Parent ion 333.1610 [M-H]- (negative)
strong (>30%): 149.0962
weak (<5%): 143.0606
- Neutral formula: C21H22N2O2
- How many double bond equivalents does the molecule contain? 12
- Tentative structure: Cc1ccc(C(C)C)c(OCC(=O)Nc2cccc3ncccc23)c1
- Which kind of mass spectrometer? Orbitrap ID-X
- CE: NCE 60%
